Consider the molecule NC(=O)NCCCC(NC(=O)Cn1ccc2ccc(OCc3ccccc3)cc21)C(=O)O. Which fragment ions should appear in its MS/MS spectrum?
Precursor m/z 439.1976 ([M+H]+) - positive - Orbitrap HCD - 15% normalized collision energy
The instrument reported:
>30%: 422.1709
5-30%: 116.0699; 236.1068; 439.2002
